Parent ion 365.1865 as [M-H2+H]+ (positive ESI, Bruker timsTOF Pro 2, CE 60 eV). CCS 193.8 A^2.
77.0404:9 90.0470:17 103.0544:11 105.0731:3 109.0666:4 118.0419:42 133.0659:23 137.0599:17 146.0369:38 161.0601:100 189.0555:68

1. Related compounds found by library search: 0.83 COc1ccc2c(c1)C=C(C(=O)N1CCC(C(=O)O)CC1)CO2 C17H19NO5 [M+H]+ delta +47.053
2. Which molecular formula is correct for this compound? C22H26N2O3
3. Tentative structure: COc1ccc2c(c1)CC(C(=O)N1CCCC(Nc3ccccc3)C1)CO2
4. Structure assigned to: 1-(6-methoxy-3,4-dihydro-2H-1-benzopyran-3-carbonyl)-N-phenylpiperidin-3-amine
